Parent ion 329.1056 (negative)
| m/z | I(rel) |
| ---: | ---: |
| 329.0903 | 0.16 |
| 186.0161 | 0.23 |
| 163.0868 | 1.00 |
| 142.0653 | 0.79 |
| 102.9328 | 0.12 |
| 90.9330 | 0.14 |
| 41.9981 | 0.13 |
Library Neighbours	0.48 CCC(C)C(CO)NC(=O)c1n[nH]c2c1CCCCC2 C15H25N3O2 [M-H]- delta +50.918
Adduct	[M-H]-
Neutral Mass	330.1135
Formula	C18H19ClN2O2
Diagnostic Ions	41.9981 = cyanate
Smiles	C(Cc1ccccc1Cl)C(=O)Nc1ccc(NC(=O)CC)cc1
Instrument	Orbitrap ID-X
Collision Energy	45% (normalized)
